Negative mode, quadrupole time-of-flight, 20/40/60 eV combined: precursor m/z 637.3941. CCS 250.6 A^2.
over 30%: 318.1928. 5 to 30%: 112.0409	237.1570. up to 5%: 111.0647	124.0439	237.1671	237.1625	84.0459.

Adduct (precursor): [2M-H]-. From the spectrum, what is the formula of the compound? C16H25N5O2. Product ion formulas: 318.1928 C16H24N5O2-, 112.0409 C5H6NO2-. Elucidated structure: CC1CCC(N2CC(C(=O)N(C)Cc3nnc[nH]3)CC2=O)CC1.
